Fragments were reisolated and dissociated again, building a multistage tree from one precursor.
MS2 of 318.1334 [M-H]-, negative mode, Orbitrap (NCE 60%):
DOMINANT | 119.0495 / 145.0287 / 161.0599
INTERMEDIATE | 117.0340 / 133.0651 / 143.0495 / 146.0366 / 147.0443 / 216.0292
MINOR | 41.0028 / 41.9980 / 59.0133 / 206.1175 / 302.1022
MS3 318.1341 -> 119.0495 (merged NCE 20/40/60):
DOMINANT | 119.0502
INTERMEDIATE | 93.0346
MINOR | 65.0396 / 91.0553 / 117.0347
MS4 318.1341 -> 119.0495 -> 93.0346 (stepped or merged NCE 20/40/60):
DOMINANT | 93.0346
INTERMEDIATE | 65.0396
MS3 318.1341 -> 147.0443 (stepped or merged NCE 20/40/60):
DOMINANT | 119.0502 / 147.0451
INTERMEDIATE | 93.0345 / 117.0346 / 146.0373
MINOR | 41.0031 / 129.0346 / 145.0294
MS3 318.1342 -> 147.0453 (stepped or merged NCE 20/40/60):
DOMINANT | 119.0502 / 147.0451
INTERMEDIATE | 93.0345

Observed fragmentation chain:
C17H20NO5- -(C9H13NO4)-> C8H7O- -(C2H2)-> C6H5O-
C17H20NO5- -(C8H13NO3)-> C9H7O2-
C17H20NO5- -(C8H13NO3)-> C9H7O2-
Neutral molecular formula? C17H21NO5
Structure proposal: CCOCCCN1C(=O)C(O)=C(C(C)=O)C1c1ccc(O)cc1
